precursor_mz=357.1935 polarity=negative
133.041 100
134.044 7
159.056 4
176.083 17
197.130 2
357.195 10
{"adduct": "[M-H]-", "formula": "C19H26N4O3", "smiles": "c1ccc2[nH]c(=O)n(CCNC(=O)C3COCCN3CC3CCC3)c2c1", "instrument": "Bruker timsTOF Pro 2", "collision_energy": "40 eV", "ccs": "184.0"}
